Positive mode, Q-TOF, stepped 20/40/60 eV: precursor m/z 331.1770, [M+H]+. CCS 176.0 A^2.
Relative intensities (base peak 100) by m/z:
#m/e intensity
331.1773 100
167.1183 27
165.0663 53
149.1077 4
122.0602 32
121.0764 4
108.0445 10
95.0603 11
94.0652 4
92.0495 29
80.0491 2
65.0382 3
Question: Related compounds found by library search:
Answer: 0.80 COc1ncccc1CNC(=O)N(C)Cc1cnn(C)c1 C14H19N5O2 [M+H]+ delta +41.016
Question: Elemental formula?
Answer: C17H22N4O3
Question: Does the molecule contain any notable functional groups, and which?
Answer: amide; methoxy; pyridine; pyrazole
Question: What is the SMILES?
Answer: COc1ccncc1CNC(=O)C1CCCOC1c1cnn(C)c1
Question: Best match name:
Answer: (2R,3R)-N-[(4-methoxypyridin-3-yl)methyl]-2-(1-methyl-1H-pyrazol-4-yl)oxane-3-carboxamide
